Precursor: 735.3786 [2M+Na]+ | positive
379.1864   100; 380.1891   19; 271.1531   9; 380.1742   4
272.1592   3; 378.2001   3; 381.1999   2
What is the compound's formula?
C18H24N6O2
Assigned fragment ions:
379.1864 C18H24N6NaO2+, 271.1531 C13H20N4NaO+
Substructures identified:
amide, piperazine, pyrazole
Deduced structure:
Cc1cn[nH]c1C(=O)N1CCN(C(=O)c2[nH]ncc2C)C2CCCCC21
MS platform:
Bruker timsTOF Pro 2
Which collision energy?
40 eV
Collision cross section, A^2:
258.3
